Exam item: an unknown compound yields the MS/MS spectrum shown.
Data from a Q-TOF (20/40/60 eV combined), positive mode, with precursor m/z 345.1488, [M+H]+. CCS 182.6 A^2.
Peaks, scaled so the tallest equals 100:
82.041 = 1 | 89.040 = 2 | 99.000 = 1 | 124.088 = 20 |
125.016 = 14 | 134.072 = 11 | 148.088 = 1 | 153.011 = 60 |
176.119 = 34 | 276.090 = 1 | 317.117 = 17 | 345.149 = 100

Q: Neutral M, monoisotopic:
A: 344.1404
Q: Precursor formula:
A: C18H22ClN4O+
Q: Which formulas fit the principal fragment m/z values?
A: 176.119 C10H14N3+, 153.011 C8H6ClO+, 124.088 C6H10N3+
Q: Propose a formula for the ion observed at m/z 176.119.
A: C10H14N3+
Q: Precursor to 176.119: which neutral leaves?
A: C8H8ClNO
Q: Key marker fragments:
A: 125.016 = chlorobenzyl
Q: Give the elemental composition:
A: C18H21ClN4O
Q: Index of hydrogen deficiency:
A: 10
Q: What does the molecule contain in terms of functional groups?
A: amide, benzene ring, aryl chloride
Q: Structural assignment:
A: Cc1ccc(C(=O)NC2(c3nnc4n3CCCC4)CCC2)c(Cl)c1
Q: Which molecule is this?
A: 2-chloro-4-methyl-N-(1-{5H,6H,7H,8H-[1,2,4]triazolo[4,3-a]pyridin-3-yl}cyclobutyl)benzamide
